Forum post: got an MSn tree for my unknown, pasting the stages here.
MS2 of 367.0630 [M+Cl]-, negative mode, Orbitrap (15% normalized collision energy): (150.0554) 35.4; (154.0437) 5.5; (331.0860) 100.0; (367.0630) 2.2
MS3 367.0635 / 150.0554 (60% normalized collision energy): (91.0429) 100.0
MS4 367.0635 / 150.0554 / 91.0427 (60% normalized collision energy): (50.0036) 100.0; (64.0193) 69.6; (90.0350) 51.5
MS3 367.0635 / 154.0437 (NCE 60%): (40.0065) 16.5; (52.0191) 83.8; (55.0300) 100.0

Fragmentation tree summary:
C15H16ClN4O3S-, minus C7H8ClN3OS gives C8H8NO2-, minus C2H3O2 gives C6H5N-
C15H16ClN4O3S-, minus C9H8ClNO3 gives C6H8N3S-
Question: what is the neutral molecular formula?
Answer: C15H16N4O3S
Question: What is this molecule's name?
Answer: methyl 4-{[(2-methyl-2,6-dihydro-4H-thieno[3,4-c]pyrazol-3-yl)carbamoyl]amino}benzoate
Question: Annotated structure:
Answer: COC(=O)c1ccc(NC(=O)Nc2c3c(nn2C)CSC3)cc1
